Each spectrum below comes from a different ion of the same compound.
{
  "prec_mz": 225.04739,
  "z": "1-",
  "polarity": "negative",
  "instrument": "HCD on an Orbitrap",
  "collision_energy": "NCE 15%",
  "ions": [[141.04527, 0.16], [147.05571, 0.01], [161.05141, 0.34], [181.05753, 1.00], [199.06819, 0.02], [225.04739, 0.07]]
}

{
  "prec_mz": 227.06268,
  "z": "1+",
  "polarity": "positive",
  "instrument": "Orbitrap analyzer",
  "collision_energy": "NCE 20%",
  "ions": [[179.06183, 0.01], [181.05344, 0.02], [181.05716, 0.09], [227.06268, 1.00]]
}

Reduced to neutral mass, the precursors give 226.0547 from 225.04739 as [M-H]-, 226.0554 from 227.06268 as [M+H]+.
1. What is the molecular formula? C10H8F2N2O2
2. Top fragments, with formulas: from the [M-H]- precursor, 181.05753 C9H7F2N2-; 161.05141 C9H6FN2-; 141.04527 C9H5N2-
3. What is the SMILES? Cn1c(C(F)(F)C(=O)O)nc2ccccc21
4. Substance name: 2,2-difluoro-2-(1-methyl-1H-1,3-benzodiazol-2-yl)acetic acid
